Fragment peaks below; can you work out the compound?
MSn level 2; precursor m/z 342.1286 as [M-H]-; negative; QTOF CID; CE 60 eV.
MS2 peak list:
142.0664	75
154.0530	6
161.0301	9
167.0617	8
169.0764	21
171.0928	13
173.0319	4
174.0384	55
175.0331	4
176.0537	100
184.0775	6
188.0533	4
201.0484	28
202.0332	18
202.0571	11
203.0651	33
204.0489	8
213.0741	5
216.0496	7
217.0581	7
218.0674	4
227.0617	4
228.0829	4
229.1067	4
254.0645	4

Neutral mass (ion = [M-H]-): 342.1286 + 1.0073 = 343.1359 Da.
The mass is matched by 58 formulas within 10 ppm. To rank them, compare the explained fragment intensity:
C11H18FN9OS +5.7 ppm, 99%
C9H23FN7O2PS +0.9 ppm, 97%
C18H21N3O2S +1.2 ppm, 97%
C16H26NO3PS -3.6 ppm, 97%
C15H22FN3O3S -2.1 ppm, 96%
Fragments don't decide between C18H21N3O2S and C11H18FN9OS here. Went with C18H21N3O2S (+1.2 ppm, RDBE 10).
Explained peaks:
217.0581 C12H11NOS-, loss of C6H9N2O
216.0496 C12H10NOS-, loss of C6H10N2O
203.0651 C11H11N2S-, loss of C7H9NO2
202.0571 C11H10N2S-, loss of C7H10NO2
202.0332 C11H8NOS-, loss of C7H12N2O
201.0484 C11H9N2S-, loss of C7H11NO2
176.0537 C10H10NS-, loss of C8H10N2O2
174.0384 C10H8NS-, loss of C8H12N2O2
161.0301 C9H7NS-, loss of C9H13N2O2
Cleaved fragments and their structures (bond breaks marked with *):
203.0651 *Nc1nc2c3c(ccc2s1)CCCC3
202.0571 *Nc1nc2c3c(ccc2s1)CCCC3
201.0484 *Nc1nc2c3c(ccc2s1)CCCC3
Note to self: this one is c12c(ccc3sc(NC(=O)CC4CCCC(=O)N4)nc13)CCCC2, C18H21N3O2S.
Stereochemistry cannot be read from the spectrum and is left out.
